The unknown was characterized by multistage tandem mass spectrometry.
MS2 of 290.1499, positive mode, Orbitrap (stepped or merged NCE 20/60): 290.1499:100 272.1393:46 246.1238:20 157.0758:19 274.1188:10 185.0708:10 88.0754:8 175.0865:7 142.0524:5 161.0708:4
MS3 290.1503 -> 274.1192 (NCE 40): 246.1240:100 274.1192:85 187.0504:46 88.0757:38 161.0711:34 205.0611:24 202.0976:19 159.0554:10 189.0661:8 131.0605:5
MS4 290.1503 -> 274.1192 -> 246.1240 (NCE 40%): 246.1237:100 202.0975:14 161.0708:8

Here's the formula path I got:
C15H20N3O3+ -(CH4)-> C14H16N3O3+ -(CO)-> C13H16N3O2+
adduct: [M+H]+
formula: C15H19N3O3
smiles: C(C)(O)c1cc(C)cn2c(=O)cc(N3CCOCC3)nc12
